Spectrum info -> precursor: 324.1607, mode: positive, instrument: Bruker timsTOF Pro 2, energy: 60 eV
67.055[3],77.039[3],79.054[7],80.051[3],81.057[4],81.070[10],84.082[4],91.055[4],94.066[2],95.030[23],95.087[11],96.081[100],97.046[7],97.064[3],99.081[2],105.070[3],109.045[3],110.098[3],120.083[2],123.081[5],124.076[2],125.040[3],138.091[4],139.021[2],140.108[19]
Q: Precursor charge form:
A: [M+H]+
Q: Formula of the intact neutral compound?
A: C17H22FNO4
Q: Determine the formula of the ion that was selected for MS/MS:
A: C17H23FNO4+
Q: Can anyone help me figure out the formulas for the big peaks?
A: 140.108 C8H14NO+, 96.081 C6H10N+, 95.030 C6H4F+
Q: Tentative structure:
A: O=C(O)CCC1CCCN(C(=O)CCOc2ccc(F)cc2)C1
